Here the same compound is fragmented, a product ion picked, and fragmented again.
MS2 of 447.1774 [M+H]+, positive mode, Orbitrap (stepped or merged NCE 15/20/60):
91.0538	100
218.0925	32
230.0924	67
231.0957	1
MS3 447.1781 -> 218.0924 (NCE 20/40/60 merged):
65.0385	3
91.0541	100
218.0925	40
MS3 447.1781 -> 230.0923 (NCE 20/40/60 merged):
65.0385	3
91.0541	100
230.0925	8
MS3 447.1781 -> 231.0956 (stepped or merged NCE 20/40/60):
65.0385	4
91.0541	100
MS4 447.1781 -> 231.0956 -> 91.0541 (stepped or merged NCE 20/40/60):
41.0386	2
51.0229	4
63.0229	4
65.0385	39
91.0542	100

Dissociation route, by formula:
C23H23N6O4+ -(C12H11N3O2)-> C11H12N3O2+
C23H23N6O4+ -(C11H11N3O2)-> C12H12N3O2+
1. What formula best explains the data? C23H22N6O4
2. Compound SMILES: Nc1c(Cc2c(N)n(Cc3ccccc3)c(=O)[nH]c2=O)c(=O)[nH]c(=O)n1Cc1ccccc1
